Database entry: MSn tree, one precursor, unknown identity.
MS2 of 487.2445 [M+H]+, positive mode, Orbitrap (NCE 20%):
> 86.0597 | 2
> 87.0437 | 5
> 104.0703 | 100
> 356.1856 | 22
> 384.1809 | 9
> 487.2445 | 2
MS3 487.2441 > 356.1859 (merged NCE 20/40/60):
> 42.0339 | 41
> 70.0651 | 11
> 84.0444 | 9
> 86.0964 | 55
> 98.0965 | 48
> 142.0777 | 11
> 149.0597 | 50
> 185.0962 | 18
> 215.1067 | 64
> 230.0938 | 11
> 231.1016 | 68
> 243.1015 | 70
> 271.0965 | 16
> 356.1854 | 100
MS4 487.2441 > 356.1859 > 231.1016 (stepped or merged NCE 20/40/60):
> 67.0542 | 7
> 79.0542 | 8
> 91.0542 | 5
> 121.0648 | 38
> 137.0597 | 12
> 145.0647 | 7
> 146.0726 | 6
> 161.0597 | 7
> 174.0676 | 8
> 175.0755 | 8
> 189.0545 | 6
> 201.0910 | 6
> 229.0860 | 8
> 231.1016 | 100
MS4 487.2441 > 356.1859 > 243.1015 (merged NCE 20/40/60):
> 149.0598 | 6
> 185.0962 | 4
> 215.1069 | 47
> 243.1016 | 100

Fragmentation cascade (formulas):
C26H35N2O7+ -(C5H9NO3)-> C21H26NO4+ -(C7H11NO)-> C14H15O3+
C26H35N2O7+ -(C5H9NO3)-> C21H26NO4+ -(C6H11NO)-> C15H15O3+
formula	C26H34N2O7
smiles	C(CNC(=O)C(CC(C)C)NC(=O)COc1ccc2c3c(c(=O)oc2c1C)CCCC3)CC(=O)O
name	EiM07-17383
